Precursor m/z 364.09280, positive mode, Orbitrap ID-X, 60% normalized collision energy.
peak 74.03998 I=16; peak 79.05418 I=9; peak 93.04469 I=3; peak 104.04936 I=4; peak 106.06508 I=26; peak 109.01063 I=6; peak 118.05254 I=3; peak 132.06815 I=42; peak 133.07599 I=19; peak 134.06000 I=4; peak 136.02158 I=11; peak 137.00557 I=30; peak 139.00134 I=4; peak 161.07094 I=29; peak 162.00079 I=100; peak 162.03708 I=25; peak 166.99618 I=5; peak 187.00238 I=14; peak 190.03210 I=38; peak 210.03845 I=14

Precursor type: [M+H]+
Q: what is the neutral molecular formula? C17H15F2N3O2S
Fragment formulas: 190.03210 C10H8NOS+, 162.03708 C9H8NS+, 162.00079 C8H4NOS+, 161.07094 C9H9N2O+, 137.00557 C7H5OS+, 133.07599 C8H9N2+, 132.06815 C8H8N2+, 106.06508 C7H8N+
Deduced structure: O=C(NCCn1cc(-c2ccoc2)cn1)c1ccccc1SC(F)F
